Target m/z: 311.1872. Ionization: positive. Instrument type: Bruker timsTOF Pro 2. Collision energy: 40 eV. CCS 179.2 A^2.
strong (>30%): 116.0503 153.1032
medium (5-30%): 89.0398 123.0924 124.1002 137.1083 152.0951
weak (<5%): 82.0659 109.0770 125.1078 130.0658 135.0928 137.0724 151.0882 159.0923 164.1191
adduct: [M+H]+
formula: C18H22N4O
fragments: 159.0923 C10H11N2+; 153.1032 C8H13N2O+; 152.0951 C8H12N2O+; 137.1083 C8H13N2+; 124.1002 C7H12N2+; 123.0924 C7H11N2+; 116.0503 C8H6N+; 89.0398 C7H5+
smiles: n1(C)nc(C)c(C2COCCN2Cc2ccc(C#N)cc2)c1C
